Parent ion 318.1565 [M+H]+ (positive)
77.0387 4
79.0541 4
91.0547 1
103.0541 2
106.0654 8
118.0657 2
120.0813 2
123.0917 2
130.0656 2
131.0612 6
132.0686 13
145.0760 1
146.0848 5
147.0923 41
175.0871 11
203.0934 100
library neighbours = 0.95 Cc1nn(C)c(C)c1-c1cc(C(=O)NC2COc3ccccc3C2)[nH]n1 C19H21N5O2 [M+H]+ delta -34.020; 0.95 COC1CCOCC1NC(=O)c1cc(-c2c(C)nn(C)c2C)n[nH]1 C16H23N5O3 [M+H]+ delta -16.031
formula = C15H19N5O3
fragments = 203.0934 C10H11N4O+
rdbe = 9
groups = carboxylic acid, amide, pyrrolidine, pyrazole
smiles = OC(=O)C1CCCN1C(=O)c1cc(-c2c(C)nn(C)c2C)n[nH]1
name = (2R)-1-{1',3',5'-trimethyl-1H,1'H-[3,4'-bipyrazole]-5-carbonyl}pyrrolidine-2-carboxylic acid
instrument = Bruker timsTOF Pro 2
collision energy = 40 eV
ccs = 179.7
